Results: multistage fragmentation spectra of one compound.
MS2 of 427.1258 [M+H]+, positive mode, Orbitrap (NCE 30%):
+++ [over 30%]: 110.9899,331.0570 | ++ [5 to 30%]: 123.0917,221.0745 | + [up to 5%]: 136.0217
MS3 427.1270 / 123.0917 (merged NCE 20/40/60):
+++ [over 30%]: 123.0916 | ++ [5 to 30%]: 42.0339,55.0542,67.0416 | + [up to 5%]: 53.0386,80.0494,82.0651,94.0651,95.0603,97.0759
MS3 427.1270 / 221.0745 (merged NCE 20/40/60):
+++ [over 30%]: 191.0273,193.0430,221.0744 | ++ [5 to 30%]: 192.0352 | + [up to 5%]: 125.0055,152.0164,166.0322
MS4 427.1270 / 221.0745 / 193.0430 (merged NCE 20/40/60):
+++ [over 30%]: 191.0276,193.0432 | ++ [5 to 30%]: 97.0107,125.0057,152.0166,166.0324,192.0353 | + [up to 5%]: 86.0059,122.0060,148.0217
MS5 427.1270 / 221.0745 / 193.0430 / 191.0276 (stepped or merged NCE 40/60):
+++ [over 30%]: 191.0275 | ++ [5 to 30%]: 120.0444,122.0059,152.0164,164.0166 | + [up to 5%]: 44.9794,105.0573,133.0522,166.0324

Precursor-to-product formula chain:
C21H23N4O2S2+, minus C14H12N2O2S2 gives C7H11N2+
C21H23N4O2S2+, minus C10H10N2OS gives C11H13N2OS+, minus C2H4 gives C9H9N2OS+, minus H2 gives C9H7N2OS+
Q: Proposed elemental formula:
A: C21H22N4O2S2
Q: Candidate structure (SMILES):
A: O=C(c1cccs1)N(CCn1nc(C)cc1C)c1nc2c(OCC)cccc2s1
